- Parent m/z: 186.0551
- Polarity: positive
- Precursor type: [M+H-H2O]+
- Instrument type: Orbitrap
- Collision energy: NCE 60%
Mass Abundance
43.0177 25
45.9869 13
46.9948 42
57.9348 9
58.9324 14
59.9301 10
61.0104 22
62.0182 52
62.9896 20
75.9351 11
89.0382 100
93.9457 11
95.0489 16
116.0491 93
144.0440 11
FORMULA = C11H9NO3
SMILES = Cc1oc(-c2ccccc2)nc1C(=O)O
